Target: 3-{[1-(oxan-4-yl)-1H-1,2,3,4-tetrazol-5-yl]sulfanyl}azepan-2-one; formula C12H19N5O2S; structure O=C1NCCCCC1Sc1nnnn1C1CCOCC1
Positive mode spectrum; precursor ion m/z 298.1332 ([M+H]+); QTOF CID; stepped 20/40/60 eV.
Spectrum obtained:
strong (>30%): 116.054 [C5H10NS+] 144.049 [C6H10NOS+] 214.076 [C7H12N5OS+] 298.134 [C12H20N5O2S+]
medium (5-30%): 82.066 [C5H8N+] 85.065 [C5H9O+] 101.043 [C5H9S+] 171.059
weak (<5%): 83.073 [C5H9N+] 84.082 [C5H10N+] 98.061 [C5H8NO+] 99.027 [C5H7S+] 112.076 [C6H10NO+] 128.054 [C6H10NS+] 130.069
